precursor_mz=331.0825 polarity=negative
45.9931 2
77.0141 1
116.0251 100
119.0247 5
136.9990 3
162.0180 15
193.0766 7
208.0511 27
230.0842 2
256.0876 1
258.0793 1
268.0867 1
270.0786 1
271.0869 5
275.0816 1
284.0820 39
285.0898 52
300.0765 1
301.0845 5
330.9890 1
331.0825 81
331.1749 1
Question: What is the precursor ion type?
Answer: [M-H]-
Question: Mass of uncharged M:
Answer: 332.0909
Question: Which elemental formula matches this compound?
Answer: C18H12N4O3
Question: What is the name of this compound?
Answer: 10074-G5
Question: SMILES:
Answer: O=[N+]([O-])c1ccc(Nc2ccccc2-c2ccccc2)c2nonc12
Question: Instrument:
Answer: Orbitrap ID-X
Question: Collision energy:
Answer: 20% (normalized)
